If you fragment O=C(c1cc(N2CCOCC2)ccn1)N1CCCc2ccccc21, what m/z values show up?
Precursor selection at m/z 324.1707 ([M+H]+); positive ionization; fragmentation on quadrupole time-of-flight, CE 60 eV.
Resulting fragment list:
(163.0876 : 100) (C9H11N2O+)
(92.0501 : 35) (C6H6N+)
(119.0611 : 22) (C7H7N2+)
(137.0721 : 22) (C7H9N2O+)
(135.0924 : 21) (C8H11N2+)
(91.0296 : 20) (C5H3N2+)
(93.0452 : 18) (C5H5N2+)
(107.0622 : 18) (C6H7N2+)
(133.0778 : 17) (C8H9N2+)
(80.0503 : 15) (C5H6N+)
(106.0658 : 13) (C7H8N+)
(78.0344 : 11) (C5H4N+)
(79.0546 : 8) (C6H7+)
(181.0977 : 8)
Ion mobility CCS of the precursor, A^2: 173.8
